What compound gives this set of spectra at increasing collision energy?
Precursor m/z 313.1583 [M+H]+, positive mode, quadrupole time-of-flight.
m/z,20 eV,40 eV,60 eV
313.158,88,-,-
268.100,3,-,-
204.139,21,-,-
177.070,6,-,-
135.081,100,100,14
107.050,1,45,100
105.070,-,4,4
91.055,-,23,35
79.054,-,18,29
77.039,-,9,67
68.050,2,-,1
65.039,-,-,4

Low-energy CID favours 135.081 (C9H11O+), whereas high-energy CID favours 107.050 (C7H7O+).
Major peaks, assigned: 204.139 C13H18NO+; 135.081 C9H11O+; 107.050 C7H7O+; 91.055 C7H7+; 79.054 C6H7+; 77.039 C6H5+
Suggest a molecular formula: C15H24N2O3S
Resolved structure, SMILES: CCNS(=O)(=O)C1CCN(Cc2cccc(OCC)c2)C1
